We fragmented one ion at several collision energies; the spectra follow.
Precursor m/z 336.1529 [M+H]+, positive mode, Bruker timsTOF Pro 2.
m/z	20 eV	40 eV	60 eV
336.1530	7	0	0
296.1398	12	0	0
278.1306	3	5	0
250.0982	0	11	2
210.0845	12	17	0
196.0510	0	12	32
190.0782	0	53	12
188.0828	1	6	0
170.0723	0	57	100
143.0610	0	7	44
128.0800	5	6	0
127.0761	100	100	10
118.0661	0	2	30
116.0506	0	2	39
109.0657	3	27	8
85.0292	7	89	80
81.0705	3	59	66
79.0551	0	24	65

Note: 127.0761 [C7H11O2+] is the top peak at low CE, replaced by 170.0723 [C7H9FN3O+] once the energy is high.
- Elemental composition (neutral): C17H19F2N3O2
- Structure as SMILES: O=C(CCC1CCCO1)Nc1cnn(-c2ccccc2)c1C(F)F
- Assigned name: N-[5-(difluoromethyl)-1-phenyl-1H-pyrazol-4-yl]-3-(oxolan-2-yl)propanamide
